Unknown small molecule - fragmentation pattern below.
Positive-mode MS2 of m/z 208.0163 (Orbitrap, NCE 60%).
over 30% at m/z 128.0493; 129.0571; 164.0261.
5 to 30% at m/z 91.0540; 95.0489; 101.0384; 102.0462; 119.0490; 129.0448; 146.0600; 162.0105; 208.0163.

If [M+H]+ is correct, the neutral compound is 208.0163 - 1.0073 = 207.0090 Da.
Accurate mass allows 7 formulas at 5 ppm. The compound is C10H6ClNO2 (+1.5 ppm, 8 rings plus double bonds).
Sub-formulas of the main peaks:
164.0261 C9H7ClN+, loss of carbon dioxide (CO2)
162.0105 C9H5ClN+, loss of formic acid (or H2O + CO) (CH2O2)
129.0571 C9H7N+, loss of CClO2
128.0493 C9H6N+, loss of CHClO2
Here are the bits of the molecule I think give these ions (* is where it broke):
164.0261 *c1ccc2ncccc2c1Cl
162.0105 *c1ccc2ncccc2c1Cl
129.0571 *c1ccc2ncccc2c1*
128.0493 *c1ccc2ncccc2c1*
Identified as 5-Chloroquinoline-6-carboxylic acid (C10H6ClNO2); SMILES: O=C(O)c1ccc2ncccc2c1Cl
